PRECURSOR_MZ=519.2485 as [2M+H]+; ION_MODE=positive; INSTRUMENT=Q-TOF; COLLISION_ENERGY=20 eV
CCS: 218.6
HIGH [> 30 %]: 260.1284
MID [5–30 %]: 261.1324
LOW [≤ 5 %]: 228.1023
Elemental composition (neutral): C15H17NO3. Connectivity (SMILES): c1ccc2cc(C(=O)N3CCCC(OC)C3)oc2c1.
